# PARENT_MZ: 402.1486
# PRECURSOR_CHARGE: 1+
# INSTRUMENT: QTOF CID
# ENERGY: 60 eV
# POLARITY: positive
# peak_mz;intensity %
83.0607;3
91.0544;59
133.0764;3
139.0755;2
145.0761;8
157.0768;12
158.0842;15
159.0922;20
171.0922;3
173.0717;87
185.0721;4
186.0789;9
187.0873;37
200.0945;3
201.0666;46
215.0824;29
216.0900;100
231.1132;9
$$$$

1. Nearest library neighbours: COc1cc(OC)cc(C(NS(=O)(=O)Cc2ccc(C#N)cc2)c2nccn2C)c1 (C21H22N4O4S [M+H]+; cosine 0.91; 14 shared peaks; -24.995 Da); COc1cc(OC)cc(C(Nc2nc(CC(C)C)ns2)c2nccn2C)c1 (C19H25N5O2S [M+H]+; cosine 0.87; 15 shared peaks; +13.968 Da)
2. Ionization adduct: [M+H]+
3. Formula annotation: C20H23N3O4S
4. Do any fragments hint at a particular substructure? 91.0544 = benzyl/tropylium
5. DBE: 11
6. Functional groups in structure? methoxy; sulfonamide; benzene ring; imidazole
7. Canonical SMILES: COc1cc(OC)cc(C(NS(=O)(=O)Cc2ccccc2)c2nccn2C)c1
8. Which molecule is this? N-[(3,5-dimethoxyphenyl)(1-methyl-1H-imidazol-2-yl)methyl]-1-phenylmethanesulfonamide
